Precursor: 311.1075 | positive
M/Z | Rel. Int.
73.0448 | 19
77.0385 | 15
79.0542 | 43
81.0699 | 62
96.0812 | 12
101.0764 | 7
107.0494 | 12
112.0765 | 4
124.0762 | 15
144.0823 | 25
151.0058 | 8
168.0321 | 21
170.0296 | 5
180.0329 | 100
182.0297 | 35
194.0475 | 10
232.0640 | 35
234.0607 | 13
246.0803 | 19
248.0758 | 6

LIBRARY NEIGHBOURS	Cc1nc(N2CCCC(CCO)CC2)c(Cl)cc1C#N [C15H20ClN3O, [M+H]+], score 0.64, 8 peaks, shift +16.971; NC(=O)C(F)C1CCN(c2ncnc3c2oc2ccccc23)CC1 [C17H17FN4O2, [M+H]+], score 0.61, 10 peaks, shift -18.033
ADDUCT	[M+H]+
NEUTRAL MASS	310.0997
CANDIDATE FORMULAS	C9H13F3N6O3 (+0.3 ppm), C10H17F2N4O3P (-1.3 ppm), C14H16ClFN4O (+1.8 ppm), C12H21ClFN2O2P (-3.5 ppm), C7H10F4N10 (-7.7 ppm); 54 CHNOPSFCl formulas within 10 ppm
FORMULA	C14H16ClFN4O
GROUPS	amide; nitrile; pyridine; piperidine; aryl chloride
SMILES	Cc1nc(N2CCC(C(F)C(N)=O)CC2)c(Cl)cc1C#N
INSTRUMENT	Bruker timsTOF Pro 2
COLLISION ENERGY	40 eV
CCS	168.7
